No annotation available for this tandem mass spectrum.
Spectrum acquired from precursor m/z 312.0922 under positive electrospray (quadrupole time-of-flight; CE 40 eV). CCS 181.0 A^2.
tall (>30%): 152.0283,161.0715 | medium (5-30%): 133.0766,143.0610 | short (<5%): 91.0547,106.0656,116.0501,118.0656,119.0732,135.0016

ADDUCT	[M+H]+
FORMULA	C15H13N5OS
SMILES	CC(Nc1ncnc2sccc12)c1ccc2[nH]c(=O)[nH]c2c1
